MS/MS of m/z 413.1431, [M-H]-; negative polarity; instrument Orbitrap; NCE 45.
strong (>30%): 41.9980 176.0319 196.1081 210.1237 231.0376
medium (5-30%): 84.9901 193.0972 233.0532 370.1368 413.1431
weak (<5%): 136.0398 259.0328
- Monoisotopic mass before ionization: 414.1515
- Which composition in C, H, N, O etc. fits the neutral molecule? C18H21F3N4O4
- Which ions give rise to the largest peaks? 370.1368 C17H19F3N3O3-; 136.0398 C7H6NO2-; 84.9901 CF3O-; 41.9980 CNO-
- Give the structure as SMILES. FC(F)(F)Oc1ccc(NC(=O)CN2C(=O)NC3(CCN(CC)CC3)C2=O)cc1
